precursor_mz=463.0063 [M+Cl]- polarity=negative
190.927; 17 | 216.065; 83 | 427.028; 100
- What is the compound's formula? C20H17BrN2O4
- Formula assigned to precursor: C20H17BrClN2O4-
- Which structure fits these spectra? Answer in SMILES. COC(=O)c1cc(OCC(=O)Nc2ccc(Br)cc2)c2cc(C)ccc2n1
- MS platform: Orbitrap ID-X
- Collision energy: 15% (normalized)
